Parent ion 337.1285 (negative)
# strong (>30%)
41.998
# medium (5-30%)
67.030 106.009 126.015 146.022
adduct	[M-H]-
neutral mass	338.1354
candidate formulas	C16H17F3N4O (+1.0 ppm), C10H19FN6O6 (+2.3 ppm), C16H25F3S2 (+2.4 ppm), C12H19N8O2P (-3.2 ppm), C13H19ClN8O (-3.7 ppm); 29 CHNOPSFCl formulas within 5 ppm
formula	C16H17F3N4O
fragments	146.022 C6H3F3N-, 126.015 C6H2F2N-, 106.009 C6HFN-, 67.030 C3H3N2-, 41.998 CNO-
smiles	O=C(c1ncccc1C(F)(F)F)N1CCC(Cc2ncc[nH]2)CC1
instrument	Orbitrap ID-X
collision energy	60% (normalized)
